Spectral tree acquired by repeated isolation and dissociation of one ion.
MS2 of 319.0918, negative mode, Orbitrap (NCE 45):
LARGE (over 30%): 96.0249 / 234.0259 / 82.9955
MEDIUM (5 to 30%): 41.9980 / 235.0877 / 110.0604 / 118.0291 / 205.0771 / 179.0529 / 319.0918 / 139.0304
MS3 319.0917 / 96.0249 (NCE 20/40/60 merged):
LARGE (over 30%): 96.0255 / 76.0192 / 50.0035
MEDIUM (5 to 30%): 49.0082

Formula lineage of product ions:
C16H16FN2O2S-, minus C11H13NO2S gives C5H3FN-
- Ionized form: [M-H]-
- Which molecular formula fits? C16H17FN2O2S
- Annotation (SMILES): O=C(NC(c1cccs1)C1CCOCC1)c1cncc(F)c1
